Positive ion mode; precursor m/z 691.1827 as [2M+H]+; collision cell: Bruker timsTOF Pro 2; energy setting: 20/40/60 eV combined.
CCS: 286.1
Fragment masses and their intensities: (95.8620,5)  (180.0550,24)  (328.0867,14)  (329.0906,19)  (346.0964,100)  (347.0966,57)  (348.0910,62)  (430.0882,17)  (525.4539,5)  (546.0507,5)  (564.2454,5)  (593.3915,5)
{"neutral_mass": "345.0880", "precursor_ion": "C34H33Cl2N6O6+", "formula": "C17H16ClN3O3", "rdbe": "11", "groups": "amide; lactam; benzene ring; pyridine; aryl chloride", "smiles": "O=C(NC1CCCN(c2ccccc2Cl)C1=O)c1cccc(=O)[nH]1"}
